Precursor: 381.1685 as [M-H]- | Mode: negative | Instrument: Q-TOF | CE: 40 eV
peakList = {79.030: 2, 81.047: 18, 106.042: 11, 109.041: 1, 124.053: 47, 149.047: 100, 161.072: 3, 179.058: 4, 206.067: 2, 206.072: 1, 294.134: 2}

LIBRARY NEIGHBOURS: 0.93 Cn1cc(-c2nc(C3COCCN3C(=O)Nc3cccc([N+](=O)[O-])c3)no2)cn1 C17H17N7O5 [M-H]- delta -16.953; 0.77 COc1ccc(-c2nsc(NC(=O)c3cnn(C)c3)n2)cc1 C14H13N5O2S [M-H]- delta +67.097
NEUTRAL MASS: 382.1753
CANDIDATE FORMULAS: C21H25F3O3 (+0.5 ppm), C19H22N6O3 (+1.1 ppm), C18H35ClO2S2 (-2.4 ppm), C16H26ClF3N4O (+2.8 ppm), C10H25F3N6O6 (-7.8 ppm); 85 CHNOPSFCl formulas within 10 ppm
FORMULA: C19H22N6O3
FRAGMENTS: 149.047 C6H5N4O-; 124.053 C5H6N3O-; 81.047 C4H5N2-
SMILES: c1nn(C)cc1-c1nc(C2COCCN2C(=O)Nc2cccc(CC)c2)no1
NAME: N-(3-ethylphenyl)-3-[5-(1-methyl-1H-pyrazol-4-yl)-1,2,4-oxadiazol-3-yl]morpholine-4-carboxamide
